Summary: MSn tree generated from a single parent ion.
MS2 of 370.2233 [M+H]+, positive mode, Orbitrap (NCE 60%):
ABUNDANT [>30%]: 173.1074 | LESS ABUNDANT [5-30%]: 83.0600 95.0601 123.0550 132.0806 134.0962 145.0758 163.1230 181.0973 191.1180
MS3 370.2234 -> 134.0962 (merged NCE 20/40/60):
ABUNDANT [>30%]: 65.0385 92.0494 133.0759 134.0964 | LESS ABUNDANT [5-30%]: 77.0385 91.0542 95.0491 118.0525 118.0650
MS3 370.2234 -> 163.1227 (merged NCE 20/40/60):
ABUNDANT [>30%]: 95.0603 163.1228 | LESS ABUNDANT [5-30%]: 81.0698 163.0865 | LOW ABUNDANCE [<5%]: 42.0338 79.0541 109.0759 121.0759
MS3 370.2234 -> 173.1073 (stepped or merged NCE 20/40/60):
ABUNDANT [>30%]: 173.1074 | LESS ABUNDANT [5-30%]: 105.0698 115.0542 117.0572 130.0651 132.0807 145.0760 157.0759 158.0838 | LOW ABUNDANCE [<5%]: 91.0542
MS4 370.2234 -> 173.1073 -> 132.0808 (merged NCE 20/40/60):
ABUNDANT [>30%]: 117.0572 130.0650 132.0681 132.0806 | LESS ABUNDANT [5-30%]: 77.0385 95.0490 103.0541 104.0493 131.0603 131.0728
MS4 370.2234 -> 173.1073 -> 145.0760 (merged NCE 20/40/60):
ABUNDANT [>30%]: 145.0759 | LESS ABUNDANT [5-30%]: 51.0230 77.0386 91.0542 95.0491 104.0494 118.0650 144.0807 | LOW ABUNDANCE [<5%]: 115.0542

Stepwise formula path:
C20H28N5O2+ -(C11H16N4O2)-> C9H12N+
C20H28N5O2+ -(C10H13N3O2)-> C10H15N2+
C20H28N5O2+ -(C9H15N3O2)-> C11H13N2+ -(C2H3N)-> C9H10N+
C20H28N5O2+ -(C9H15N3O2)-> C11H13N2+ -(C2H4)-> C9H9N2+
- Assigned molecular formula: C20H27N5O2
- Report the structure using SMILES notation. Cn1cc(C(=O)Nc2ccc(N3CCOCC3)cn2)c(C2CCCCC2)n1
